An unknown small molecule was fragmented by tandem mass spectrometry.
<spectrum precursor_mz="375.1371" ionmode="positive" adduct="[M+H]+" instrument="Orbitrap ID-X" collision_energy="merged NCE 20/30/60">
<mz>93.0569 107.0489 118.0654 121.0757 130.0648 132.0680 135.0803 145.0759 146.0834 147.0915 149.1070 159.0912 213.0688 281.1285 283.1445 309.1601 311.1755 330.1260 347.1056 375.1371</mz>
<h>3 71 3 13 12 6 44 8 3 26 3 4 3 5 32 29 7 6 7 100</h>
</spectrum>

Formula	C19H22N2O4S
Smiles	CCOc1ccc(CC(=O)Nc2ccc(N3CCCS3(=O)=O)cc2)cc1
